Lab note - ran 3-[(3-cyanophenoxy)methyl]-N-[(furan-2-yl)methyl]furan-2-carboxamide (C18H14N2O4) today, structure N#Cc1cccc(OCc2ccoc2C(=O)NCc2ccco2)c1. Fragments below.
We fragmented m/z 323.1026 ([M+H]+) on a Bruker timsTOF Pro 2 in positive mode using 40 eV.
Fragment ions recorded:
81.0337	100	C5H5O+
91.0549	13	C7H7+
115.0544	2
119.0492	9
127.0547	2	C10H7+
147.0445	24
154.0655	2	C11H8N+
170.0607	8	C11H8NO+
175.0394	8	C10H7O3+
198.0563	5	C12H8NO2+
Collision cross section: 180.7
